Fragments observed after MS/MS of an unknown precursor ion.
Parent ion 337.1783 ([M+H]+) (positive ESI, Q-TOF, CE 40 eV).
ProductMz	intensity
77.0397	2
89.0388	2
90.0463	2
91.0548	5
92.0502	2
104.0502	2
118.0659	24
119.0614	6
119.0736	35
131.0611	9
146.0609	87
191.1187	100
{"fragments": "191.1187 C11H15N2O+, 146.0609 C9H8NO+, 131.0611 C8H7N2+, 119.0736 C8H9N+, 118.0659 C8H8N+, 91.0548 C7H7+", "diagnostic_ions": "91.0548 = benzyl/tropylium", "formula": "C18H20N6O", "groups": "amide, aniline nitrogen, benzene ring", "name": "N,N-dimethyl-2-(4-{[(1-phenyl-1H-1,2,3,4-tetrazol-5-yl)methyl]amino}phenyl)acetamide", "smiles": "CN(C)C(=O)Cc1ccc(NCc2nnnn2-c2ccccc2)cc1"}
